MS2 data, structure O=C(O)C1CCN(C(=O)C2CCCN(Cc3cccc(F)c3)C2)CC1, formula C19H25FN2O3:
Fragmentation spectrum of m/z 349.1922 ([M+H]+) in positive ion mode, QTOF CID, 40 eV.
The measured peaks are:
109.045 73 C7H6F+
130.087 5 C6H12NO2+
152.087 16 C9H11FN+
164.087 2 C10H11FN+
192.119 100 C12H15FN+
220.114 55 C13H15FNO+
349.193 15 C19H26FN2O3+
